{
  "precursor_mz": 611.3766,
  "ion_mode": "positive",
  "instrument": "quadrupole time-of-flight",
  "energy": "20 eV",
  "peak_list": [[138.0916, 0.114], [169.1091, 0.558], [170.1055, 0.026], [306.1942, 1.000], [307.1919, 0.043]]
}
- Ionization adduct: [2M+H]+
- Neutral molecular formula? C15H23N5O2
- So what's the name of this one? 2-{[1-(3,5-dimethyl-1,2-oxazol-4-yl)propyl]amino}-N-(3,5-dimethyl-1H-pyrazol-4-yl)acetamide
- Structure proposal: CCC(NCC(=O)Nc1c(C)n[nH]c1C)c1c(C)noc1C
